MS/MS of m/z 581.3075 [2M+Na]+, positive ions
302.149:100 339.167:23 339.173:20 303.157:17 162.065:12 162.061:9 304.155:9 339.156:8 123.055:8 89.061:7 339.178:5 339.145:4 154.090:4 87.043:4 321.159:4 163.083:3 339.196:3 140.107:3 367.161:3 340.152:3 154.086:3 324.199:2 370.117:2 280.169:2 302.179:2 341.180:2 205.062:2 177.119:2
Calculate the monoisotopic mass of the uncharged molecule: 279.1583
Which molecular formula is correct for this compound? C14H21N3O3
Precursor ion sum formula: C28H42N6NaO6+
Identify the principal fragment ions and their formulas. 302.149 C14H21N3NaO3+, 162.065 C8H8N3O+, 123.055 C6H7N2O+
What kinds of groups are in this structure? carboxylic acid, amide, pyrazole
Connectivity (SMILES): CCn1cc(C(=O)NC2(CC(=O)O)CCCCC2)cn1
Instrument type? Bruker timsTOF Pro 2
Energy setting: 40 eV
CCS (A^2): 242.4
